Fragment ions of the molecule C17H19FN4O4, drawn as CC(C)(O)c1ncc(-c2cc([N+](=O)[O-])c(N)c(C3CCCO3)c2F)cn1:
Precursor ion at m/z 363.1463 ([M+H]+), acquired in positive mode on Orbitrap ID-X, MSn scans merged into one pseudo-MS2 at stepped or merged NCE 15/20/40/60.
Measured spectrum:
data <- data.frame(x = c(254.109, 256.124, 267.116, 268.124, 269.132, 270.104, 282.140, 299.143, 315.125, 345.135, 363.146),
  i = c(335, 37, 29, 30, 20, 77, 30, 106, 49, 1000, 122))
